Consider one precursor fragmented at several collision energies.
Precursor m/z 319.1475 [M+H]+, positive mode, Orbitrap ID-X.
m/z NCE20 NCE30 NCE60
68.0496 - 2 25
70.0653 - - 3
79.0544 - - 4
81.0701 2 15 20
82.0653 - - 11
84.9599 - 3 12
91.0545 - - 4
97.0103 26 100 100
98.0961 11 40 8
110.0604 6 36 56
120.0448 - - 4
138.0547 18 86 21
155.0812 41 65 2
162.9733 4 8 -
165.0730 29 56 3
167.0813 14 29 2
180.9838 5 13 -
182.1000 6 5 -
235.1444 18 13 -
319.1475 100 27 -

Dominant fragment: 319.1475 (C17H23N2O2S+) at low energy, 97.0103 (C5H5S+) at high energy.
{"formula": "C17H22N2O2S", "smiles": "Cc1noc(C)c1CC(=O)NCC1(c2cccs2)CCCC1"}
